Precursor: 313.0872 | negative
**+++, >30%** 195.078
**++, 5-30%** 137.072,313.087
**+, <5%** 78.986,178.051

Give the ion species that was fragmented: [M-H]-. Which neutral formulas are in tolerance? C8H13F3N6O4 (-1.8 ppm), C11H23O6PS (-2.6 ppm), C13H18N2O5S (+2.7 ppm), C10H17ClF2N4O3 (-4.0 ppm); 31 CHNOPSFCl formulas within 5 ppm. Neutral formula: C13H18N2O5S. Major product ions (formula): 195.078 C9H11N2O3-; 178.051 C9H8NO3-; 137.072 C7H9N2O-. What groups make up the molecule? amide; sulfone; methoxy; pyridine. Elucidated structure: COc1cn(CC(=O)NC2CCS(=O)(=O)C2)c(C)cc1=O. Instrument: Orbitrap ID-X. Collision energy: NCE 15.
